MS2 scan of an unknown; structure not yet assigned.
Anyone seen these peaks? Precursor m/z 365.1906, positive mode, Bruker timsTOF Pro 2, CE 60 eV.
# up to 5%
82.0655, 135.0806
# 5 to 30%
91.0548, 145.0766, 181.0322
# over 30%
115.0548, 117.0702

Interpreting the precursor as [M+H]+ gives M = 365.1906 - 1.0073, i.e. 364.1833 Da.
Entry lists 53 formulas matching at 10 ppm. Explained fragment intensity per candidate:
C19H26ClFN4 +0.9 ppm, 95%
C17H22F2N6O +2.8 ppm, 100%
C17H25FN6S -3.4 ppm, 95%
C19H28N2O3S +3.5 ppm, 100%
C20H21FN6 +5.9 ppm, 100%
Explained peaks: C19H28N2O3S ties C20H21FN6. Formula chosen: C19H28N2O3S (+3.5 ppm, RDBE 7).
Assigned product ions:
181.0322 C9H9O2S+, loss of C10H20N2O
117.0702 C9H9+, loss of C10H20N2O3S
115.0548 C9H7+, loss of C10H22N2O3S
91.0548 C7H7+, loss of C12H22N2O3S; benzyl/tropylium
82.0655 C5H8N+, loss of C14H21NO3S
Fragmentation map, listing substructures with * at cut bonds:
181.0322 *S(=O)(=O)c1ccc2c(c1)CCC2
117.0702 *c1ccc2c(c1)CCC2
115.0548 *c1ccc2c(c1)CCC2
82.0655 *C1CCN(*)CC1
Correct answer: CC(C)(C)NC(=O)C1CCN(S(=O)(=O)c2ccc3c(c2)CCC3)CC1 with formula C19H28N2O3S
A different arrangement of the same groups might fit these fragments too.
